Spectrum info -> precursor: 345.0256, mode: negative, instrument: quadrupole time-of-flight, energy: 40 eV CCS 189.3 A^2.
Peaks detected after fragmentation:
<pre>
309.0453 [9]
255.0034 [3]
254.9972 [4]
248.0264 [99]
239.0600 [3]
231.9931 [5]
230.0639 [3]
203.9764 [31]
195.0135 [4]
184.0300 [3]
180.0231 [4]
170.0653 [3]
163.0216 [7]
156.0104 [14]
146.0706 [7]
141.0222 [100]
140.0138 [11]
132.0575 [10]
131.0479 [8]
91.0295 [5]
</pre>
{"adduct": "[M-H]-", "neutral_mass": "346.0325", "formula": "C12H15ClN4O2S2", "fragments": "248.0264 C8H11ClN3O2S-; 203.9764 C6H5ClN2O2S-; 141.0222 C6H6ClN2-; 91.0295 C5H3N2-", "rdbe": "7", "groups": "sulfonamide, pyridine, thiazole, aryl chloride", "smiles": "CCNc1ncc(S(=O)(=O)N(C)Cc2cscn2)cc1Cl"}
